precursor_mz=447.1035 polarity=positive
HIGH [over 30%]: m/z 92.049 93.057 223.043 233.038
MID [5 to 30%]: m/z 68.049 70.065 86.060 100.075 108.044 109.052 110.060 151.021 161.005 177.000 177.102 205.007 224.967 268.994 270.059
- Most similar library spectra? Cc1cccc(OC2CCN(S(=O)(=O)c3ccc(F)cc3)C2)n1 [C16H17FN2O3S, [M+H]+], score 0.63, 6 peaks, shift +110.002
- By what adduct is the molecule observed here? [M+H]+
- Formulas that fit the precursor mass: C21H22N2O5S2 (-1.8 ppm), C11H15ClF4N10O3 (+2.0 ppm), C15H18F4N2O9 (+3.1 ppm), C14H14ClF3N10O2 (+4.6 ppm); 170 CHNOPSFCl formulas within 5 ppm
- Candidate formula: C21H22N2O5S2
- Structural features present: ester; sulfonamide; benzene ring; pyridine; pyrrolidine; thiophene
- SMILES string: CCOC(=O)c1cc2cc(S(=O)(=O)N3CCC(OCc4ccncc4)C3)ccc2s1
- Which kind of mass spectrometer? Orbitrap ID-X
- Collision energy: 45% (normalized)
